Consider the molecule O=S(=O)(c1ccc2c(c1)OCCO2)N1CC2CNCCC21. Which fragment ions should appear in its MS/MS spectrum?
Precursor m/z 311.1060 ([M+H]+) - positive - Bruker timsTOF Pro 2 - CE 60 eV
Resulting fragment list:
peak 107.013 / 1.00 C6H3O2+
peak 135.044 / 0.45 C8H7O2+
peak 96.081 / 0.11 C6H10N+
peak 77.039 / 0.07 C6H5+
peak 94.065 / 0.07 C6H8N+
peak 79.018 / 0.07 C5H3O+
peak 80.049 / 0.05 C5H6N+
peak 151.039 / 0.04
peak 82.065 / 0.02 C5H8N+
peak 163.052 / 0.02 C5H11N2O2S+
Ion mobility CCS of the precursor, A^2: 171.8
